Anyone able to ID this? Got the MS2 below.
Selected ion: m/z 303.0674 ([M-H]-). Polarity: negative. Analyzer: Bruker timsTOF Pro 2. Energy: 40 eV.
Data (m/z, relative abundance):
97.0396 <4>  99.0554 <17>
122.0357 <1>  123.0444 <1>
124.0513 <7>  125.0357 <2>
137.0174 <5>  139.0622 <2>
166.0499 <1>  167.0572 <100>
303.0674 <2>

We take [M-H]-, so the intact neutral weighs 303.0674 + 1.0073 = 304.0747 Da.
For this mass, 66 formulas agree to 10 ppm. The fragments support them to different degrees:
C12H18ClN2O3P +1.1 ppm, 100%
C12H12N6O2S +1.4 ppm, 100%
C9H10F2N6O4 +5.0 ppm, 100%
C9H11ClF2N8 -5.4 ppm, 100%
C11H16N2O6S +5.8 ppm, 100%
C12H12N6O2S or C9H10F2N6O4? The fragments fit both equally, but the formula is C12H12N6O2S (+1.4 ppm, RDBE 10).
The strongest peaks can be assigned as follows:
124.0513 C5H6N3O-, loss of C7H5N3OS
99.0554 C4H7N2O-, loss of C8H4N4OS
97.0396 C4H5N2O-, loss of C8H6N4OS
Identified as 3-oxo-N-[5-(pyridin-2-yl)-1,3,4-thiadiazol-2-yl]piperazine-1-carboxamide (C12H12N6O2S); SMILES: O=C1CN(C(=O)Nc2nnc(-c3ccccn3)s2)CCN1
